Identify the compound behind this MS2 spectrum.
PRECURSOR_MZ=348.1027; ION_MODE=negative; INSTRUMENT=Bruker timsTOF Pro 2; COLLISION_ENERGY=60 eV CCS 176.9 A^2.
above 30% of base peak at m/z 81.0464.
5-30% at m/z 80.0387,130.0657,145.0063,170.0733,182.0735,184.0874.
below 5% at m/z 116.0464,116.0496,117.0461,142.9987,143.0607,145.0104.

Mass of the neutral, [M-H]- basis: 348.1027 + 1.0073 = 349.1100 Da
Taking C16H19N3O4S from the 84 candidates at 10 ppm (+1.0 ppm error, RDBE 9).
Formulas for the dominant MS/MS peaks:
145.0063 C4H5N2O2S-, loss of C12H13NO2
130.0657 C9H8N-, loss of C7H10N2O4S
116.0496 C8H6N-, loss of C8H12N2O4S
81.0464 C4H5N2-, loss of C12H13NO4S
80.0387 C4H4N2-, loss of C12H14NO4S
The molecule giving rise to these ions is Cn1nccc1S(=O)(=O)N1CC(CCC(=O)O)Cc2ccccc21 (C16H19N3O4S).
